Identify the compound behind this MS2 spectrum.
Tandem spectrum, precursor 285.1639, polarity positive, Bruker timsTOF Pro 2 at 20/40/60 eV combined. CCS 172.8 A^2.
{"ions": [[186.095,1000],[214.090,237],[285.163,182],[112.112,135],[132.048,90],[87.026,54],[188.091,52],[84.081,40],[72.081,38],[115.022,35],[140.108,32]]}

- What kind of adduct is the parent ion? [M+H]+
- Uncharged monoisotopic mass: 284.1558
- Which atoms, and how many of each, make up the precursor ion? C14H25N2O2S+
- What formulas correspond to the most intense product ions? 214.090 C10H16NO2S+; 186.095 C9H16NOS+; 112.112 C7H14N+
- Assignment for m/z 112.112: C7H14N+
- How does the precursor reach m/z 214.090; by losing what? C4H9N
- Molecular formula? C14H24N2O2S
- What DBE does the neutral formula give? 4
- Which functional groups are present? amide; thioether
- Record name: N-cyclobutyl-2-{[(cyclobutylcarbamoyl)methyl]sulfanyl}-2-methylpropanamide
- What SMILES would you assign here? CC(C)(SCC(=O)NC1CCC1)C(=O)NC1CCC1
